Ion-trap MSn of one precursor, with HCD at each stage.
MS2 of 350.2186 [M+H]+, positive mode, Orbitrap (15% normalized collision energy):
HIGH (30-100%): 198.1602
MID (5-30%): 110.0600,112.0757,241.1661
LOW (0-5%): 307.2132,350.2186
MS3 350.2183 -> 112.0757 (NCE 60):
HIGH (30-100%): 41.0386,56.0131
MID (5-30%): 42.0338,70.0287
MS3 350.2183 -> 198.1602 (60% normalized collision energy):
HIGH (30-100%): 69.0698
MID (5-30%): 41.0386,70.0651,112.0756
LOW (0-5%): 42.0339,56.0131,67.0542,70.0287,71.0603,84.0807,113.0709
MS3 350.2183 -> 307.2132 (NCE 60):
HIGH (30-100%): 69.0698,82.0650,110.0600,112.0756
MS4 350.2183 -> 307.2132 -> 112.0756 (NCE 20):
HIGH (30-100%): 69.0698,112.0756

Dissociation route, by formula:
C17H28N5O3+ -(C11H18N4O2)-> C6H10NO+
C17H28N5O3+ -(C7H8N2O2)-> C10H20N3O+
C17H28N5O3+ -(CHNO)-> C16H27N4O2+ -(C10H17N3O)-> C6H10NO+
Give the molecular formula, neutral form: C17H27N5O3
Write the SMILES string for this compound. CCc1ncc(CNC(=O)N2CCN(C(=O)N3CCCCC3)CC2)o1
